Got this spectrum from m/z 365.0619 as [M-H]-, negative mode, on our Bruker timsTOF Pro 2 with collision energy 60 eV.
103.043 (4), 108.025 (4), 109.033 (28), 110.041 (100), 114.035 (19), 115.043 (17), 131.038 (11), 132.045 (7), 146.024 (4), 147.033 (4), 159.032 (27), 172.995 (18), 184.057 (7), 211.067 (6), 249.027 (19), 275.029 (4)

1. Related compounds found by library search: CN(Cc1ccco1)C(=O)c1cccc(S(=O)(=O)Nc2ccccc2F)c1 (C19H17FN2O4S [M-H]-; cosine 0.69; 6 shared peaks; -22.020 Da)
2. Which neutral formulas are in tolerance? C16H15FN2O5S (+1.7 ppm), C11H16ClFN6O3S (+4.0 ppm), C9H15F5N6S2 (-7.7 ppm), C10H16Cl2N8O3 (-8.4 ppm); 160 CHNOPSFCl formulas within 10 ppm
3. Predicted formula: C16H15FN2O5S
4. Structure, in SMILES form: COC(=O)CNC(=O)c1cccc(S(=O)(=O)Nc2ccc(F)cc2)c1
